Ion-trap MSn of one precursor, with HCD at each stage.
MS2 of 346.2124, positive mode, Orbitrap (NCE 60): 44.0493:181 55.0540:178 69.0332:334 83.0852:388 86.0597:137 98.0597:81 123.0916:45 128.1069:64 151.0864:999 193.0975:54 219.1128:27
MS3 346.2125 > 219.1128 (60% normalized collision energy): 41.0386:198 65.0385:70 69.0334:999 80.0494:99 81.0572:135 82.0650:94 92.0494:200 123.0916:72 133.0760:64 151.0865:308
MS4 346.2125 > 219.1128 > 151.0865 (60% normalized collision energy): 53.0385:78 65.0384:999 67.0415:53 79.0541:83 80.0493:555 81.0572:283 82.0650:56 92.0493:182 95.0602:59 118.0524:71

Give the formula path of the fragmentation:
C19H28N3O3+ -(C7H13NO)-> C12H15N2O2+ -(C4H4O)-> C8H11N2O+
Give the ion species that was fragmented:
[M+H]+
Give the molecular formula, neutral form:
C19H27N3O3
What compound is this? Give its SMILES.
Cc1cnc2c(c1)N(C(=O)CC(C)NC(=O)C1CCCCC1)CCO2
